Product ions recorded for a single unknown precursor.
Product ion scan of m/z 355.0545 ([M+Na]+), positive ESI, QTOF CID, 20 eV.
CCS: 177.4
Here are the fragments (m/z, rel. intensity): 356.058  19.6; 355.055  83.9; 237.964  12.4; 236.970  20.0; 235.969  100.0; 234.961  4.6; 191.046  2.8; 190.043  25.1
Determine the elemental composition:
C16H16N2O2S2
Which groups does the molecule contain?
benzene ring; thiophene
Elucidated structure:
Cc1ccc(C)c(CS(=O)Cc2noc(-c3ccsc3)n2)c1
